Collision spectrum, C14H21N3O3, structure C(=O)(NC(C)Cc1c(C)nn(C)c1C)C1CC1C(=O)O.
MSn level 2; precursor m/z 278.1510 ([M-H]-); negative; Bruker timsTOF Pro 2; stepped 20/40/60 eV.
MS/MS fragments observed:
mz | abundance
83.051 | 0.036
84.045 | 0.078
110.061 | 0.136
234.162 | 0.861
278.152 | 1.000
Collision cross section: 167.5
